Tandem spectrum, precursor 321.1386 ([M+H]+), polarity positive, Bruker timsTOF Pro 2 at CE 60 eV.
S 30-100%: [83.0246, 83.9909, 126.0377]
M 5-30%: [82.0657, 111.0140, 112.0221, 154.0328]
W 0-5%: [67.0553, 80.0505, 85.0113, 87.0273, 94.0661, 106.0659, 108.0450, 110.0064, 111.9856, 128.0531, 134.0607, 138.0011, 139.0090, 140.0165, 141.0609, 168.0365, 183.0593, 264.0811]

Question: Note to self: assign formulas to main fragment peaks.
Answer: 183.0593 C8H11N2OS+; 154.0328 C7H8NOS+; 126.0377 C6H8NS+; 112.0221 C5H6NS+; 111.0140 C5H5NS+; 83.9909 C3H2NS+; 83.0246 C3H3N2O+; 82.0657 C5H8N+
Question: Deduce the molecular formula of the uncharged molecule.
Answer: C15H20N4O2S
Question: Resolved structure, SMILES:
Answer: c1(C)noc(C2CCN(C(=O)c3cnc(C(C)C)s3)CC2)n1
Question: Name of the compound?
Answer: 4-(3-methyl-1,2,4-oxadiazol-5-yl)-1-[2-(propan-2-yl)-1,3-thiazole-5-carbonyl]piperidine
